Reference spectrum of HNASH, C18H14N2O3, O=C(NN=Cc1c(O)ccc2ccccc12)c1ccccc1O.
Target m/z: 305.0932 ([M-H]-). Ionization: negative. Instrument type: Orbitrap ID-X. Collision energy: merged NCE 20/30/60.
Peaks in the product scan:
mass	I(rel) (%)	label
41.9982	18	CNO-
91.0186	7	C6H3O-
93.0343	16	C6H5O-
118.0296	28	C7H4NO-
136.0401	100	C7H6NO2-
157.0656	20
167.0613	5	C11H7N2-
168.0452	17	C11H6NO-
185.0715	8	C11H9N2O-
305.0921	92	C18H13N2O3-
